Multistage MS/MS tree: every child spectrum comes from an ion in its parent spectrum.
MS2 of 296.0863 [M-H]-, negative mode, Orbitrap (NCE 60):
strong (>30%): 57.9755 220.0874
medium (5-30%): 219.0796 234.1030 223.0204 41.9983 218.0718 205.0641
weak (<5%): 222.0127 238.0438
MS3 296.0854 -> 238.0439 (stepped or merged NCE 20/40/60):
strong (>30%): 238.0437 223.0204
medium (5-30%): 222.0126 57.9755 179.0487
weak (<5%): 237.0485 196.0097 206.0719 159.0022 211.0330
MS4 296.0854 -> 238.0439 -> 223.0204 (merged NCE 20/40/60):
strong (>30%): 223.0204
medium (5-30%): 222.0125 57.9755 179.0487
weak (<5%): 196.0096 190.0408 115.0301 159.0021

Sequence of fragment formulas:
C16H14N3OS- -(C3H6O)-> C13H8N3S- -(CH3)-> C12H5N3S-
1. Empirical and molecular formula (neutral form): C16H15N3OS
2. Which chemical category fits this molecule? Organoheterocyclic compounds > Benzoxazines
3. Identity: Tanaproget
4. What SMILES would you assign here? Cn1c(C#N)ccc1-c1ccc2c(c1)C(C)(C)OC(=S)N2
